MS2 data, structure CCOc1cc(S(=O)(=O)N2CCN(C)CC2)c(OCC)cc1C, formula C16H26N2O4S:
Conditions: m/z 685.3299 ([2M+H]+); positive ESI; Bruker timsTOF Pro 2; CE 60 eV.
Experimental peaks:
{343.1677, 999} = C16H27N2O4S+;{279.2070, 237};{179.1079, 224} = C11H15O2+;{163.0546, 186};{151.0753, 289} = C9H11O2+
{100.0973, 298};{99.0916, 259} = C5H11N2+;{93.0682, 458}
